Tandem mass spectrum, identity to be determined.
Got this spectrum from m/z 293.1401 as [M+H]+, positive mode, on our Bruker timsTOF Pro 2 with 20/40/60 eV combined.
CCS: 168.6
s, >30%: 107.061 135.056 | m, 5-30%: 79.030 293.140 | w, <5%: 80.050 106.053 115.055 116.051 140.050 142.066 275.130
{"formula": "C17H16N4O", "groups": "amide; nitrile; benzene ring", "smiles": "N#Cc1cccc(C2(NC(=O)CCc3cnccn3)CC2)c1"}
